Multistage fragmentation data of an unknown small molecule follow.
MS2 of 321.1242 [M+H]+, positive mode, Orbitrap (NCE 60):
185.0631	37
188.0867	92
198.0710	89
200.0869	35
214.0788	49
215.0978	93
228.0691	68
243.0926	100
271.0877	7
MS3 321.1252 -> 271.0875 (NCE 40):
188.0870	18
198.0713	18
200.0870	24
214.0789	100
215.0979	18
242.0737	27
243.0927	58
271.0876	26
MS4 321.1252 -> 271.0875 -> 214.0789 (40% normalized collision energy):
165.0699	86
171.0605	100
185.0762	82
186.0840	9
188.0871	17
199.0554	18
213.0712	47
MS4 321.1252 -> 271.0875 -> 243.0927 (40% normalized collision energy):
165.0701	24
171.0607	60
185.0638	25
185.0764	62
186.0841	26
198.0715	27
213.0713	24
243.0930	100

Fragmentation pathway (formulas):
C16H18FN2O4+ -(CH6O2)-> C15H12FN2O2+ -(CO)-> C14H12FN2O+
formula: C16H17FN2O4
smiles: COC(=O)C1C(c2cccc(F)c2)c2c([nH][nH]c2=O)CC1(C)O
